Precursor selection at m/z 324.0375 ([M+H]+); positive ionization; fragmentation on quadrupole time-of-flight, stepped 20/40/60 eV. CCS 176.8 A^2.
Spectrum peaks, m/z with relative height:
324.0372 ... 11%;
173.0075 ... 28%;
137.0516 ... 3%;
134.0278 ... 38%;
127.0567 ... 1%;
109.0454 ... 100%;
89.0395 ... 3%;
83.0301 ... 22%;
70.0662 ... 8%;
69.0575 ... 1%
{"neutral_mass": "323.0297", "precursor_ion": "C11H15FNO5S2+", "fragments": "173.0075 C7H6FO2S+, 134.0278 C4H8NO2S+, 109.0454 C7H6F+", "diagnostic_ions": "109.0454 = fluorobenzyl", "formula": "C11H14FNO5S2", "rdbe": "5", "groups": "sulfone; alcohol; sulfonamide; benzene ring; aryl fluoride", "smiles": "Cc1cc(F)cc(S(=O)(=O)NC2CS(=O)(=O)CC2O)c1"}
